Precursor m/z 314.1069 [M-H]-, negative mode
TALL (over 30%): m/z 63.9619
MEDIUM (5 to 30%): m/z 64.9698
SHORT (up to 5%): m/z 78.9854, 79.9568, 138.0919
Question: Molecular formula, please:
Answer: C14H21NO5S
Question: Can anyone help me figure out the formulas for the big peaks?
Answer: 138.0919 C8H12NO-; 64.9698 HO2S-; 63.9619 O2S-
Question: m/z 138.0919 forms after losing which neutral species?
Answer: C6H8O4S
Question: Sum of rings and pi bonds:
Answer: 5
Question: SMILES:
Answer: C(=O)(NCC1CCS(=O)(=O)C1)C1(C(=O)O)CC2(CCC2)C1
Question: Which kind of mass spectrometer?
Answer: Orbitrap ID-X
Question: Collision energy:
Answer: NCE 60
